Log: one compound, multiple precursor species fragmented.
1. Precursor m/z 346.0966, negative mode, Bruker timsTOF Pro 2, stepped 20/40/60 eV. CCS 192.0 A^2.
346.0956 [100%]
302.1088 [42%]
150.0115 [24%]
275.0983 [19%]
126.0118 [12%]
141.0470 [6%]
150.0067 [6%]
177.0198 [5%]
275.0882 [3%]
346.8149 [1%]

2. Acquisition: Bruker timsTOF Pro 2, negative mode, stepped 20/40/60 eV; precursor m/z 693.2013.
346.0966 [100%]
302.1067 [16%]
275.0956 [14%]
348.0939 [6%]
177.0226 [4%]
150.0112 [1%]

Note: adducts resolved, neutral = 347.1039 from 346.0966 as [M-H]-, 347.1043 from 693.2013 as [2M-H]-.
Q: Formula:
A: C17H18ClN3O3
Q: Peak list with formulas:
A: from the [2M-H]- precursor, 346.0966 C17H17ClN3O3-, 302.1067 C16H17ClN3O-, 177.0226 C9H6ClN2-
Q: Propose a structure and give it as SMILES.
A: CC1CN(C(=O)c2cnn(-c3ccccc3Cl)c2)CC1(C)C(=O)O
Q: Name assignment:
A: rac-(3R,4R)-1-[1-(2-chlorophenyl)-1H-pyrazole-4-carbonyl]-3,4-dimethylpyrrolidine-3-carboxylic acid
